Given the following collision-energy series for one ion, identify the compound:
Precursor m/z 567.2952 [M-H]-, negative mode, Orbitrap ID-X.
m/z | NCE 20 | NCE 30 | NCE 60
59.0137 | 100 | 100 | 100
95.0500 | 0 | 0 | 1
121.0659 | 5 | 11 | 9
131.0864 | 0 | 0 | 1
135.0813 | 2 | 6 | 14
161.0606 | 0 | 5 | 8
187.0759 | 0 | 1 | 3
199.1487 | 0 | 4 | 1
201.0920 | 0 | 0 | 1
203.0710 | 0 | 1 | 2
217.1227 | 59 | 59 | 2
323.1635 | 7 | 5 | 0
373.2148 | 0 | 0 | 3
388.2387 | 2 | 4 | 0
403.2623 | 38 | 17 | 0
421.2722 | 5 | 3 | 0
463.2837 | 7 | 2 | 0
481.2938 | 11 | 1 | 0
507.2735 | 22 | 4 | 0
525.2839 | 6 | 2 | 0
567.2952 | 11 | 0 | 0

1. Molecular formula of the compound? C33H44O8
2. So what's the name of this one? helvolic acid
3. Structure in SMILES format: C(C=C(C)C)CC(C(=O)O)=C1C(OC(C)=O)CC2(C)C1CCC1C3(C)C=CC(=O)C(C)C3C(OC(C)=O)C(=O)C12C
